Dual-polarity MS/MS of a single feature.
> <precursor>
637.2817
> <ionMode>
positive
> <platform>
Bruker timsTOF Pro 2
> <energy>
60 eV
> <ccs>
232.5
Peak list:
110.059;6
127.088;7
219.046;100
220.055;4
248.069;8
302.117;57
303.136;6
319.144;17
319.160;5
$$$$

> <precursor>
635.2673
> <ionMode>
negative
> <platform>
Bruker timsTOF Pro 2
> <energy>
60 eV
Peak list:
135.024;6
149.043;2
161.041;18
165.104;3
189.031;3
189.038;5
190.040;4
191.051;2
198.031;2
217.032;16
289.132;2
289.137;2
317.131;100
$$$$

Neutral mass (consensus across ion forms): 318.1372 from 637.2817 as [2M+H]+, 318.1373 from 635.2673 as [2M-H]-
Suggest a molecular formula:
C17H19FN2O3
Exercise: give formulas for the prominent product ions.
from the [2M-H]- precursor, 317.131 C17H18FN2O3-; 161.041 C10H6FO-
What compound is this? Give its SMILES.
NC1CCCN(C(=O)c2ccc(COc3ccc(F)cc3)o2)C1
